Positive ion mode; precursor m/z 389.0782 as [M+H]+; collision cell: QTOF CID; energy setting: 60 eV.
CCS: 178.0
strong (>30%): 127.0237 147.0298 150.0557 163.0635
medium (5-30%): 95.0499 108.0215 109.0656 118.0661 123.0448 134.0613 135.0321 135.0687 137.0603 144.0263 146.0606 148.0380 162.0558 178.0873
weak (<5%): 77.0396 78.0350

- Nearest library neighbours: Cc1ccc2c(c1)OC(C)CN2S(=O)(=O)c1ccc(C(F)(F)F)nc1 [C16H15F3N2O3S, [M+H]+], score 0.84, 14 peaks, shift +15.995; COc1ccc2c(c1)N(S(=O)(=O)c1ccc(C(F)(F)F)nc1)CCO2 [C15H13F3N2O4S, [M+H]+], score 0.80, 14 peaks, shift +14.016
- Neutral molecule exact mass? 388.0705
- Formulas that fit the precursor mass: C16H15F3N2O4S (+1.2 ppm), C9H18ClF4N4O4P (+4.9 ppm), C14H18ClF4N2O2P (-5.5 ppm); 211 CHNOPSFCl formulas within 10 ppm
- Which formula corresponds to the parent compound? C16H15F3N2O4S
- Give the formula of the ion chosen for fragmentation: C16H16F3N2O4S+
- What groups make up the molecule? methoxy; aniline nitrogen; sulfonamide; benzene ring; pyridine; trifluoromethyl
- Best-matching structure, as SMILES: COc1ccc2c(c1)N(S(=O)(=O)c1ccc(C(F)(F)F)nc1)CC(C)O2
- Compound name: 6-methoxy-2-methyl-4-{[6-(trifluoromethyl)pyridin-3-yl]sulfonyl}-3,4-dihydro-2H-1,4-benzoxazine
